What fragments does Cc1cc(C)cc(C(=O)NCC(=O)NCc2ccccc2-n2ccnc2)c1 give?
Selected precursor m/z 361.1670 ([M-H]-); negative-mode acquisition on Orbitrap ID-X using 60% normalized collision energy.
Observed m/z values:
mz,intensity
67.030,100
41.998,52
92.050,48
143.061,34
50.003,28
